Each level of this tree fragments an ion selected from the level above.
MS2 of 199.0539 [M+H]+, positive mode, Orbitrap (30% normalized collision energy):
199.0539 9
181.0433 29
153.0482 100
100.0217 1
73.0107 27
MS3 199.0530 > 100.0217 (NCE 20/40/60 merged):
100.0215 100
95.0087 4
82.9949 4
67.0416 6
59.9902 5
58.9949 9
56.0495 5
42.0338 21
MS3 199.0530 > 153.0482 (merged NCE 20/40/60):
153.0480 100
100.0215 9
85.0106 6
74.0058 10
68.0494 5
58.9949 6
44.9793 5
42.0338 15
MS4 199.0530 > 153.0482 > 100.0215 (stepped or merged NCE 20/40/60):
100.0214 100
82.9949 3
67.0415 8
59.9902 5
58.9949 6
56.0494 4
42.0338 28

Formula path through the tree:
C8H11N2O2S+ -(C4H5NO2)-> C4H6NS+
C8H11N2O2S+ -(CH2O2)-> C7H9N2S+ -(C3H3N)-> C4H6NS+
Anyone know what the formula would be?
C8H10N2O2S
Any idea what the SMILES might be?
s1nc(C)c(C(=O)O)c1NC1CC1
